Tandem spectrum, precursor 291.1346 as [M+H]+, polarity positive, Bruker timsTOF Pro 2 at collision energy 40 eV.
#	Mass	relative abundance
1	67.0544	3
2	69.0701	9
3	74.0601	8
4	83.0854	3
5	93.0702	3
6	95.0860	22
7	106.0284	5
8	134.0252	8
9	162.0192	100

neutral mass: 290.1267
precursor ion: C15H19N2O4+
fragments: 162.0192 C8H4NO3+; 134.0252 C7H4NO2+; 95.0860 C7H11+; 74.0601 C3H8NO+; 69.0701 C5H9+
formula: C15H18N2O4
rdbe: 8
groups: amide; benzene ring
smiles: CC1(C)CC(NC(=O)c2cccc3oc(=O)[nH]c23)CCO1
